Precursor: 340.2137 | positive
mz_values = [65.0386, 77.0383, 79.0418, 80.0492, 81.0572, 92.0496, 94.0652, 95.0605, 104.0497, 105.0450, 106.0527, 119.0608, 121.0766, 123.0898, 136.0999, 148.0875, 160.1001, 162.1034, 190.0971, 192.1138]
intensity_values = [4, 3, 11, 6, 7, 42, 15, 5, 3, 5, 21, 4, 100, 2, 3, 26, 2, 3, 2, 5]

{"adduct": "[M+H]+", "candidate_formulas": "C19H25N5O (+1.5 ppm), C17H30N3O2P (-3.4 ppm), C16H29N5OS (-8.4 ppm); 22 CHNOPSFCl formulas within 10 ppm", "formula": "C19H25N5O", "name": "N,N-dimethyl-2-{2-methyl-4-[(pyridin-3-yl)methyl]piperazine-1-carbonyl}pyridin-4-amine", "smiles": "CC1CN(Cc2cccnc2)CCN1C(=O)c1cc(N(C)C)ccn1", "instrument": "Bruker timsTOF Pro 2", "collision_energy": "60 eV", "ccs": "184.2"}
